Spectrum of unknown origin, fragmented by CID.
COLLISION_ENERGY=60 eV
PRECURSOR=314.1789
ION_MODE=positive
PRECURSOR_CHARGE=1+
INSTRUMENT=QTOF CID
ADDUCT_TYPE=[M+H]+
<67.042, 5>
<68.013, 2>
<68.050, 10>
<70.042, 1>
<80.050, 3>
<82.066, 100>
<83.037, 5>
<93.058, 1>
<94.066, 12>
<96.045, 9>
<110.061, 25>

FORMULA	C16H27NO3S
SMILES	Cc1noc(C)c1CS(=O)(=O)CCC1CC(C)CC(C)C1
NAME	4-{[2-(3,5-dimethylcyclohexyl)ethanesulfonyl]methyl}-3,5-dimethyl-1,2-oxazole
